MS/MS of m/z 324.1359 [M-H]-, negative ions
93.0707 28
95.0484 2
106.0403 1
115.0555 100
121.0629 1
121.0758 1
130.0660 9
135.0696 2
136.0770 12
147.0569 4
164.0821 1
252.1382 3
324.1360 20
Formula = C18H19N3O3
Precursor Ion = C18H18N3O3-
Fragments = 147.0569 C8H7N2O-; 136.0770 C8H10NO-; 130.0660 C9H8N-; 115.0555 C9H7-; 93.0707 C7H9-
Rdbe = 11
Smiles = c1cccc2c1C(C(=O)O)CC2NC(=O)CCC1(CCC#C)N=N1
Name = rac-(1R,3S)-3-{3-[3-(but-3-yn-1-yl)-3H-diazirin-3-yl]propanamido}-2,3-dihydro-1H-indene-1-carboxylic acid
Instrument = Bruker timsTOF Pro 2
Collision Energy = 20/40/60 eV combined
Ccs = 174.2
